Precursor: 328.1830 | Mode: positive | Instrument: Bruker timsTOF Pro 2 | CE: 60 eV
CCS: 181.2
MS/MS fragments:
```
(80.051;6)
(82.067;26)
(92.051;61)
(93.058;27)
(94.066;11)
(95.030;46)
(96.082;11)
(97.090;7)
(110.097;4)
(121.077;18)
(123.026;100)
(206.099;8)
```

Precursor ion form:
[M+H]+
Write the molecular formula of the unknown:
C19H22FN3O
So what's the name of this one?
3-fluoro-N-{3-methyl-1-[(pyridin-2-yl)methyl]piperidin-4-yl}benzamide
Proposed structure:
CC1CN(Cc2ccccn2)CCC1NC(=O)c1cccc(F)c1
